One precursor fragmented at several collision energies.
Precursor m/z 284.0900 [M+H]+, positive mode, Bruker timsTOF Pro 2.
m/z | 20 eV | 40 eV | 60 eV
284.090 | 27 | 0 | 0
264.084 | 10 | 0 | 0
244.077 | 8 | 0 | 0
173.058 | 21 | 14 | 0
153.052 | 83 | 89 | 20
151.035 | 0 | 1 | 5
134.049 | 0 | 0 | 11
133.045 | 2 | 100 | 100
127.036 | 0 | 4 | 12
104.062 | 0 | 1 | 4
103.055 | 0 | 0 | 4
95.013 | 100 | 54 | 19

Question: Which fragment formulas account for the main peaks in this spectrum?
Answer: 173.058 C9H8F3+, 127.036 C7H5F2+, 95.013 C5H3O2+
Question: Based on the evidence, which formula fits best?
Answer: C14H12F3NO2
Question: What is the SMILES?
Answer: O=C(NCCc1ccc(C(F)(F)F)cc1)c1ccoc1
Question: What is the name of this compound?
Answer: N-{2-[4-(trifluoromethyl)phenyl]ethyl}furan-3-carboxamide
